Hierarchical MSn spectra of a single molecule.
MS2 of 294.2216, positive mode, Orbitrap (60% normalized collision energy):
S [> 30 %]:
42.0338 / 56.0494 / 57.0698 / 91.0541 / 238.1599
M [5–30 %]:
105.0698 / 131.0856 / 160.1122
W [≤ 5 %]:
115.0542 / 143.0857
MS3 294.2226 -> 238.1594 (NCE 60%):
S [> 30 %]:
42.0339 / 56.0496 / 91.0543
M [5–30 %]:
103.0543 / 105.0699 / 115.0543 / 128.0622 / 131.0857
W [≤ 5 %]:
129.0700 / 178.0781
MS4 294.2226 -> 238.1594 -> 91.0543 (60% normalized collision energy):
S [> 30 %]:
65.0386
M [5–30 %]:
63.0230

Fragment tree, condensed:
C21H28N+ -(C4H8)-> C17H20N+ -(C10H13N)-> C7H7+
{"adduct": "[M+H]+", "formula": "C21H27N", "class": "Benzenoids > Benzene and substituted derivatives > Diphenylmethanes", "smiles": "CC(C)(C)N1CCC(c2ccccc2)(c2ccccc2)CC1", "name": "Budipine"}
